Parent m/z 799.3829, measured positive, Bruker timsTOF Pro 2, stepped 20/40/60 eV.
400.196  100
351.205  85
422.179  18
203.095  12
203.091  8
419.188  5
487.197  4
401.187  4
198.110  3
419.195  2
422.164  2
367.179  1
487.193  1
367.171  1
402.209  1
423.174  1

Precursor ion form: [2M+H]+. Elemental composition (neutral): C21H23F2N5O.
